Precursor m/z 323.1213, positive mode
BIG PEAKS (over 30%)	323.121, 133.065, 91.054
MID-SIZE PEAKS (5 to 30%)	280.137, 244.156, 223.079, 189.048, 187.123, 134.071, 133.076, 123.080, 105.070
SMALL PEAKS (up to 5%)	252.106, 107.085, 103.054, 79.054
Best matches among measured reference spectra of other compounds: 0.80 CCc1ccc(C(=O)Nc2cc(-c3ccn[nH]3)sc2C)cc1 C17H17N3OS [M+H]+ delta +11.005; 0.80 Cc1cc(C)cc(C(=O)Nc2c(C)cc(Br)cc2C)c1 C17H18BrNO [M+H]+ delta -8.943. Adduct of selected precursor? [M+H]+. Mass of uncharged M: 322.1140. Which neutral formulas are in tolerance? C19H18N2OS (+0.1 ppm), C14H21F2O4P (-1.6 ppm), C15H21ClF2O3 (-2.2 ppm), C9H19N6O5P (-4.4 ppm); 30 CHNOPSFCl formulas within 5 ppm. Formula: C19H18N2OS. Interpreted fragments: 189.048 C10H9N2S+, 133.065 C9H9O+, 107.085 C8H11+, 105.070 C8H9+, 91.054 C7H7+, 79.054 C6H7+. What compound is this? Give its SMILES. Cc1nc(-c2ccc(NC(=O)c3ccc(C)c(C)c3)cc2)cs1. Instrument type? Orbitrap ID-X. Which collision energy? NCE 20/45/60 merged.
